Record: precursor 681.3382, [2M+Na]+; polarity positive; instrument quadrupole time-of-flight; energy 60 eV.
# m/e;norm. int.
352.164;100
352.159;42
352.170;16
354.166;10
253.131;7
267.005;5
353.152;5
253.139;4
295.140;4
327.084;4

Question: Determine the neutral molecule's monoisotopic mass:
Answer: 329.1739
Question: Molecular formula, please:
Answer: C18H23N3O3
Question: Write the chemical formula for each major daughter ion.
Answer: 352.164 C18H23N3NaO3+, 253.131 C14H18N2NaO+
Question: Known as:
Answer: N-methyl-3-oxo-3-{3-[2-(2-oxopyrrolidin-1-yl)ethyl]-2,3-dihydro-1H-indol-1-yl}propanamide
Question: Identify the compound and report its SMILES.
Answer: CNC(=O)CC(=O)N1CC(CCN2CCCC2=O)c2ccccc21
